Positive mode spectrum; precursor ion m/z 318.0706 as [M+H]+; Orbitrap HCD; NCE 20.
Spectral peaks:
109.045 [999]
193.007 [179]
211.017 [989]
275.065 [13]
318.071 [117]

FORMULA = C15H12FN3O2S
GROUPS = amide, benzene ring, thiazole, pyrimidine, aryl fluoride
SMILES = Cc1cn2c(=O)c(C(=O)NCc3ccc(F)cc3)cnc2s1
